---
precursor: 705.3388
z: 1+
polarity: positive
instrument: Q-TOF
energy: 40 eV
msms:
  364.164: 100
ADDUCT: [2M+Na]+
FORMULA: C19H23N3O3
FRAGMENTS: 364.164 C19H23N3NaO3+
